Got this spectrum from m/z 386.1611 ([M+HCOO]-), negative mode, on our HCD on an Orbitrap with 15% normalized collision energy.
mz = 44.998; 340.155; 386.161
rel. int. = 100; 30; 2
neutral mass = 341.1627
formula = C20H23NO4
neutral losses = CH2O2 (formic acid from the adduct) to 340.155
smiles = CCC(C(=O)NCCC(O)c1ccc2c(c1)OCO2)c1ccccc1
